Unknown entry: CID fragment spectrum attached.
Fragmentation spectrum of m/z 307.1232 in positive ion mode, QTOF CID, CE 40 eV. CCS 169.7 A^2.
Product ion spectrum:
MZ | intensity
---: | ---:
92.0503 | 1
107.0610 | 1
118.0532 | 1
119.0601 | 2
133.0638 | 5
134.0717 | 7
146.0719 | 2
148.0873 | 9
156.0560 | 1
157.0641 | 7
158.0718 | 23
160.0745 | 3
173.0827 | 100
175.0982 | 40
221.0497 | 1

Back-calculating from [M+H]+, 307.1232 - 1.0073 yields a neutral mass of 306.1159 Da.
Of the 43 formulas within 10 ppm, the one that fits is C14H18N4O2S (+2.9 ppm, RDBE 8).
Assigned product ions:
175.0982 C9H11N4+, loss of C5H8O2S
173.0827 C9H9N4+, loss of C5H10O2S
158.0718 C9H8N3+, loss of C5H11NO2S
The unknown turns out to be 1-cyclobutyl-N-[2-(4-methyl-4H-1,2,4-triazol-3-yl)phenyl]methanesulfonamide; its formula is C14H18N4O2S and its SMILES is Cn1cnnc1-c1ccccc1NS(=O)(=O)CC1CCC1.
